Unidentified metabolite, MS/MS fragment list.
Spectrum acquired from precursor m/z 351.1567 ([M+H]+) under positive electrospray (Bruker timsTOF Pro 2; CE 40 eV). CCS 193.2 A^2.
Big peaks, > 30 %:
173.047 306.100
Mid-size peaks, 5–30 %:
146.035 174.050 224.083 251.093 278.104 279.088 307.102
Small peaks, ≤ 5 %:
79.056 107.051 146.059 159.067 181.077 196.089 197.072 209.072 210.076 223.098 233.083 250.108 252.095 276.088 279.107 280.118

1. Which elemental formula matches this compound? C18H18N6O2
2. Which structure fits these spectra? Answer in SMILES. CCNC(=O)c1ccc(C)c(NC(=O)c2ccc(-n3cncn3)nc2)c1
3. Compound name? N-[5-(ethylcarbamoyl)-2-methylphenyl]-6-(1H-1,2,4-triazol-1-yl)pyridine-3-carboxamide
